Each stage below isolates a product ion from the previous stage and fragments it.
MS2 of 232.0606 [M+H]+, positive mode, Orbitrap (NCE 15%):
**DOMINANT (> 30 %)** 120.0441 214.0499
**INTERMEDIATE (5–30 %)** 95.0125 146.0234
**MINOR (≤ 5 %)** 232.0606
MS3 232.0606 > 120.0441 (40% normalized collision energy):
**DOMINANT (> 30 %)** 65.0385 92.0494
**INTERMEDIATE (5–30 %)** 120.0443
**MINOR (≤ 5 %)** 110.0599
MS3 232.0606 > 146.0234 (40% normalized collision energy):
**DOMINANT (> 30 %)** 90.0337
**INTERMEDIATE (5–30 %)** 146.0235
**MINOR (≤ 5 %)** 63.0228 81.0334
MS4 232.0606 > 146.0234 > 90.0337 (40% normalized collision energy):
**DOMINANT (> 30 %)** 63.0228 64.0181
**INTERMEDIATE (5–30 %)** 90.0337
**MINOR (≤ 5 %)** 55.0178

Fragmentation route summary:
C12H10NO4+ -(C5H4O3)-> C7H6NO+
C12H10NO4+ -(C4H6O2)-> C8H4NO2+ -(C2O2)-> C6H4N+
FORMULA: C12H9NO4
SMILES: O=C(Nc1ccccc1C(=O)O)c1ccco1
NAME: 2-(furan-2-amido)benzoic acid
